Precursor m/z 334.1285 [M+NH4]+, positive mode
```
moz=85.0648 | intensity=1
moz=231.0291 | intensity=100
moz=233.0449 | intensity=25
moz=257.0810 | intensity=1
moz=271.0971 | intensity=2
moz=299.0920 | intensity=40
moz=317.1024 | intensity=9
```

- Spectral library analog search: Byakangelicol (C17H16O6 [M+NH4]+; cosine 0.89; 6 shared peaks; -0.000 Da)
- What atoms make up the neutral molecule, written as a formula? C17H16O6
- Class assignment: Furanocoumarins
- Functional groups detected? alcohol, methoxy, benzene ring, furan
- State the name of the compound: Apaensin
- Elucidated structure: c1coc2c(OC)c3oc(=O)ccc3c(OCC(O)C(=C)C)c12
- MS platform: Orbitrap ID-X
- CE: 15% (normalized)
